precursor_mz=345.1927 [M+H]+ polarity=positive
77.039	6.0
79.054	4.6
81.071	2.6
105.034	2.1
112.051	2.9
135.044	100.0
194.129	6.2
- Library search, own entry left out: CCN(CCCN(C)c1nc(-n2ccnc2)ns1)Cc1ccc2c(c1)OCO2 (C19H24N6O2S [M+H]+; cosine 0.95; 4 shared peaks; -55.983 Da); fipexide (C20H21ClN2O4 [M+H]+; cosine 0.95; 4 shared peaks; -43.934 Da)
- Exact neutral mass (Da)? 344.1848
- Which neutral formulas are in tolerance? C11H30ClN6O2P (-0.6 ppm), C18H24N4O3 (+1.7 ppm), C15H28ClF3N2O (+3.5 ppm), C10H28N6O5S (+3.6 ppm), C13H25ClN8O (+4.2 ppm); 43 CHNOPSFCl formulas within 10 ppm
- Molecular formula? C18H24N4O3
- Annotate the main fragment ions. 194.129 C10H16N3O+; 135.044 C8H7O2+; 79.054 C6H7+; 77.039 C6H5+
- Resolved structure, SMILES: n1[nH]c(=O)n(C)c1CC1CCCCC1NCc1cccc2c1OCO2
- MS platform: Bruker timsTOF Pro 2
- Energy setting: 40 eV
- Collision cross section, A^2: 182.1
